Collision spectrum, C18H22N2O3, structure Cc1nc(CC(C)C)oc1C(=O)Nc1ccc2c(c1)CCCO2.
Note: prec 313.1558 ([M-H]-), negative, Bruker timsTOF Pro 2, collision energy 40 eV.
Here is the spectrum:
strong (>30%): 97.066 138.092 [C8H12NO-]
medium (5-30%): 95.039 [C5H5NO-] 160.038 [C9H6NO2-] 174.054 [C10H8NO2-] 201.066 [C11H9N2O2-] 285.125 [C16H17N2O3-]
weak (<5%): 146.025 [C8H4NO2-]
